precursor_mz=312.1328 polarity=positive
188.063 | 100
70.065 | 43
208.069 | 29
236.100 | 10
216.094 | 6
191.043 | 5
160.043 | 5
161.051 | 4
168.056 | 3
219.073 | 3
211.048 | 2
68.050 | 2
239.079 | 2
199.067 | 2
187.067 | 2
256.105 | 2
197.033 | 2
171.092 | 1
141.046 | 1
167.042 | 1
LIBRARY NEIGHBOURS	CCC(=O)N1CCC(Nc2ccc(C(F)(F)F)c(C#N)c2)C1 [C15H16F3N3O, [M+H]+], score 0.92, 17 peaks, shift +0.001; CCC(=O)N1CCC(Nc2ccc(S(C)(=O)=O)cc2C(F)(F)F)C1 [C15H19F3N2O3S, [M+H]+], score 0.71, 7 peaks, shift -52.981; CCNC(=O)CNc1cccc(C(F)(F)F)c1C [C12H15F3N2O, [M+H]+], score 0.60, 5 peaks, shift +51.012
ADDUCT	[M+H]+
CANDIDATE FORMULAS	C15H16F3N3O (+3.1 ppm), C17H17N3O3 (-4.7 ppm), C14H18FN3O4 (-8.4 ppm); 36 CHNOPSFCl formulas within 10 ppm
FORMULA	C15H16F3N3O
NAME	3-[(1-propanoylpyrrolidin-3-yl)amino]-4-(trifluoromethyl)benzonitrile
SMILES	N#Cc1ccc(C(F)(F)F)c(NC2CCN(C(=O)CC)C2)c1
INSTRUMENT	Bruker timsTOF Pro 2
COLLISION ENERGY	40 eV
CCS	172.0
